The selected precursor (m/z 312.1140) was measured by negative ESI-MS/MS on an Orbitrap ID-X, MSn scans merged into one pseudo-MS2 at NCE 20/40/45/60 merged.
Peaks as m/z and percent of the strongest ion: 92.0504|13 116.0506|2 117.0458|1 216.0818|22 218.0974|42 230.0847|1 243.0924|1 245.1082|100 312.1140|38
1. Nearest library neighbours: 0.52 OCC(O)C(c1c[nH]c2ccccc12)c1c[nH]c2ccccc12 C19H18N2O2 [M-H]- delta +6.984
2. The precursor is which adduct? [M-H]-
3. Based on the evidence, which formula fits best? C20H15N3O
4. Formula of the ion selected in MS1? C20H14N3O-
5. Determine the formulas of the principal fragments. 245.1082 C17H13N2-, 216.0818 C16H10N-
6. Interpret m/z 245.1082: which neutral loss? C3HNO
7. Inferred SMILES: c12c(C(=O)CC#N)nn(-c3ccccc3)c1-c1ccccc1CC2
